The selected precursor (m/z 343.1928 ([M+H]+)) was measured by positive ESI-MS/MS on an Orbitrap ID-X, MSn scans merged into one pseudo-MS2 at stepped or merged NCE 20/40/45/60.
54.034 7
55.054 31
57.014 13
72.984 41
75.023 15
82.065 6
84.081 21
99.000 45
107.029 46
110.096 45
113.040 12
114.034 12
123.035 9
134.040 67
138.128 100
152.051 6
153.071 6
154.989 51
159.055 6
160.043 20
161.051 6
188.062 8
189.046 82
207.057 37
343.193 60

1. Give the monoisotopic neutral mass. 342.1856
2. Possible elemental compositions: C19H23FN4O (-0.2 ppm), C11H25ClF2N8 (-1.0 ppm), C19H31FS2 (+1.2 ppm), C16H32F2OS2 (-2.2 ppm), C16H24F2N4O2 (-3.5 ppm); 21 CHNOPSFCl formulas within 5 ppm
3. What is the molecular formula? C19H23FN4O
4. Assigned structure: O=C(NC1CCN(CC2CC2)CC1)c1ccn(-c2ccc(F)cc2)n1
